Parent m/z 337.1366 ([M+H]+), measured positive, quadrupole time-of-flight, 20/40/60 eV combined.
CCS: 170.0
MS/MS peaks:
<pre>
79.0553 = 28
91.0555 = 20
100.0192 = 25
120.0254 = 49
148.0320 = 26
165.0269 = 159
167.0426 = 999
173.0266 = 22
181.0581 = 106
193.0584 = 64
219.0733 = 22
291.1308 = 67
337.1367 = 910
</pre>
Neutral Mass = 336.1285
Formula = C17H18F2N2O3
Groups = carboxylic acid, aniline nitrogen, nitrile, benzene ring, piperidine, aryl fluoride
Smiles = N#Cc1cc(F)c(N2CCC(C3CCC(C(=O)O)O3)CC2)c(F)c1
